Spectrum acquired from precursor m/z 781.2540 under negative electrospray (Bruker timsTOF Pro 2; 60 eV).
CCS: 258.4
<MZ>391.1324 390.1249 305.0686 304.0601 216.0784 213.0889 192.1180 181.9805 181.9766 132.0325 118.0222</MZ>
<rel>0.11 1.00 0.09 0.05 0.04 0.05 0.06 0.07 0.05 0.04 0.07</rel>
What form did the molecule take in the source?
[2M-H]-
What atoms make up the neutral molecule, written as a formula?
C17H21N5O4S
Determine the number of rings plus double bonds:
10
Inferred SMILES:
CCn1cc(C2OCCCC2NS(=O)(=O)c2cnc3onc(C)c3c2)cn1
